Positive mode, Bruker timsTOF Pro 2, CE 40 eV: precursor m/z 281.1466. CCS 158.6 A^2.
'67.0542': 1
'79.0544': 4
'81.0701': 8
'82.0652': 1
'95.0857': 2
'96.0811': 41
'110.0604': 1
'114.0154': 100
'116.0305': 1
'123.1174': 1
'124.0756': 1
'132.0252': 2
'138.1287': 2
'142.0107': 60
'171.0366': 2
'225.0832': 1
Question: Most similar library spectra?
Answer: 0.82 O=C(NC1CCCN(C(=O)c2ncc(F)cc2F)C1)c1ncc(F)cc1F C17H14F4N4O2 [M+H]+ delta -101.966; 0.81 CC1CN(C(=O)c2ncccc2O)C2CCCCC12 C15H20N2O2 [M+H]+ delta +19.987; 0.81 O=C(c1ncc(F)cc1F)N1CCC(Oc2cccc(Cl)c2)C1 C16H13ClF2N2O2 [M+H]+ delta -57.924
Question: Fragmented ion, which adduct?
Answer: [M+H-H2O]+
Question: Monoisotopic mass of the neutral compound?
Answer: 298.1493
Question: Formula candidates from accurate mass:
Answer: C12H21F3N2O3 (-1.8 ppm), C15H20F2N2O2 (+2.0 ppm), C20H23Cl (+3.6 ppm), C14H25ClF2O2 (-4.1 ppm); 24 CHNOPSFCl formulas within 10 ppm
Question: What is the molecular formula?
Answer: C15H20F2N2O2
Question: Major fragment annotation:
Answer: 142.0107 C6H2F2NO+; 114.0154 C5H2F2N+; 96.0811 C6H10N+; 81.0701 C6H9+; 79.0544 C6H7+
Question: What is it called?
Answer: [1-(3,5-difluoropyridine-2-carbonyl)-2-(2-methylpropyl)pyrrolidin-2-yl]methanol
Question: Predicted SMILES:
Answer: CC(C)CC1(CO)CCCN1C(=O)c1ncc(F)cc1F
